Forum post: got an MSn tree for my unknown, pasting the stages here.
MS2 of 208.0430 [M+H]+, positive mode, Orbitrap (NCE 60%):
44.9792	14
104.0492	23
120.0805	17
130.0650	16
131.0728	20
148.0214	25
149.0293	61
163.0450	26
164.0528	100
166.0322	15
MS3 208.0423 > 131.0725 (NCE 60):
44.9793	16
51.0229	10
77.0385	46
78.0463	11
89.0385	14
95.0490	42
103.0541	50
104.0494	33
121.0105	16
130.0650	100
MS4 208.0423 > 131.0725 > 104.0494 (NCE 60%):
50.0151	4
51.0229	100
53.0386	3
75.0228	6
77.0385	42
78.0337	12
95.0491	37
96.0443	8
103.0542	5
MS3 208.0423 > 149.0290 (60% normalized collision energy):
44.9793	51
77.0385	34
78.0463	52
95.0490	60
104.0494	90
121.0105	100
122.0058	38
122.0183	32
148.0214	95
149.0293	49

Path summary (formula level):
C10H10NO2S+ -(C2H3O2)-> C8H7NS+
Formula: C10H9NO2S. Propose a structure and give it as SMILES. Cc1cc(C)c2cc(C(=O)O)sc2n1.
